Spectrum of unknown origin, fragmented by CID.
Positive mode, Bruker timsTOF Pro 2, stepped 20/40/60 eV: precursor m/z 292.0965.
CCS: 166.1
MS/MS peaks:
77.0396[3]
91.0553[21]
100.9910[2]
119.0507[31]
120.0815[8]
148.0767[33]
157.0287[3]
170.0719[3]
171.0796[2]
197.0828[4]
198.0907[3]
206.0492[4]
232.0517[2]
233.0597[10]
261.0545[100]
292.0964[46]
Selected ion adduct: [M+H]+. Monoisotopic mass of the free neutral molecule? 291.0887. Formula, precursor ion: C13H15ClN5O+. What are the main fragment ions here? 261.0545 C12H10ClN4O+, 233.0597 C11H10ClN4+, 197.0828 C11H9N4+, 157.0287 C5H6ClN4+, 148.0767 C9H10NO+, 120.0815 C8H10N+, 119.0507 C8H7O+, 91.0553 C7H7+. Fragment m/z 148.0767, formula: C9H10NO+. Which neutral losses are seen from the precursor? CH5N (methylamine) to 261.0545. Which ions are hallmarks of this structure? 91.0553 = benzyl/tropylium, 77.0396 = phenyl. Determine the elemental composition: C13H14ClN5O. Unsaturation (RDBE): 9. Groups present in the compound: amide; aniline nitrogen; benzene ring; pyrimidine; aryl chloride. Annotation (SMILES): Nc1ncnc(NCc2cccc(C(=O)NC)c2)c1Cl.
